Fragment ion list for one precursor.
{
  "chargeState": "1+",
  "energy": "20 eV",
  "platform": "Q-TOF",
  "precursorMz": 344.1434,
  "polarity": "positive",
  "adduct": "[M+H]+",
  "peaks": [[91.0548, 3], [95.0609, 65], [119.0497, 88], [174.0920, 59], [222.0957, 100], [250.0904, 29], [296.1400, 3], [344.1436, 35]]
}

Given [M+H]+, one obtains M = 344.1434 - 1.0073 = 343.1361 Da.
Of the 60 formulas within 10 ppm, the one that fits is C18H21N3O2S (+2.0 ppm, RDBE 10).
Diagnostic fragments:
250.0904 C13H16NO2S+, loss of C5H6N2
222.0957 C12H16NOS+, loss of C6H6N2O
174.0920 C11H12NO+, loss of C7H10N2OS
119.0497 C8H7O+, loss of C10H15N3OS
95.0609 C5H7N2+, loss of C13H15NO2S
Substructure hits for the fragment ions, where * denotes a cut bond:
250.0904 *C(=O)C(CCSC)NC(=O)c1cccc(C)c1
222.0957 *C(CCSC)NC(=O)c1cccc(C)c1
174.0920 *CCC(*)NC(=O)c1cccc(C)c1
119.0497 *C(=O)c1cccc(C)c1
What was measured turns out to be CSCCC(NC(=O)c1cccc(C)c1)C(=O)Nc1cccnc1, i.e. C18H21N3O2S.
